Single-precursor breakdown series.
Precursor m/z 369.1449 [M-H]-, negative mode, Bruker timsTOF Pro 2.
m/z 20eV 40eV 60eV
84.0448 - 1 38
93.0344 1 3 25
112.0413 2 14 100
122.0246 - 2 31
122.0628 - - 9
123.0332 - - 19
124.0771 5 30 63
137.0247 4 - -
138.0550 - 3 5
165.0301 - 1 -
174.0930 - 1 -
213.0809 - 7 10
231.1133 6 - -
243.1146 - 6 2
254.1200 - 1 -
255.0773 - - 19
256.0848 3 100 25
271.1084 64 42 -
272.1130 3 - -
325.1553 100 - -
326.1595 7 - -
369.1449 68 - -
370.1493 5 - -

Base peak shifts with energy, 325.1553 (C19H21N2O3-) first, then 112.0413 (C5H6NO2-) at the top of the ramp.
Write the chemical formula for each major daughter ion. 325.1553 C19H21N2O3-, 256.0848 C14H12N2O3-, 255.0773 C14H11N2O3-, 213.0809 C13H11NO2-, 124.0771 C7H10NO-, 123.0332 C6H5NO2-, 122.0246 C6H4NO2-, 112.0413 C5H6NO2-. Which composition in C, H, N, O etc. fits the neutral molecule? C20H22N2O5. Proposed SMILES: CN(Cc1cc(C(=O)O)c(C)o1)C(=O)C1CC(=O)N(Cc2ccccc2)C1.
